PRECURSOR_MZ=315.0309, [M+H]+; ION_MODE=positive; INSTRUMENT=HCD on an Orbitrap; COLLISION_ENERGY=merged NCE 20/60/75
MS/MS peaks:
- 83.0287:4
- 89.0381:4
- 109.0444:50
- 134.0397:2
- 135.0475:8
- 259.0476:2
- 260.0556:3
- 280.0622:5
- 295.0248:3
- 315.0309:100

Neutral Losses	Cl (a chlorine radical) to 280.0622
Formula	C14H7ClF4N2
Name	8-chloro-2-(4-fluorophenyl)-6-(trifluoromethyl)imidazo[1,2-a]pyridine
Smiles	Fc1ccc(-c2cn3cc(C(F)(F)F)cc(Cl)c3n2)cc1
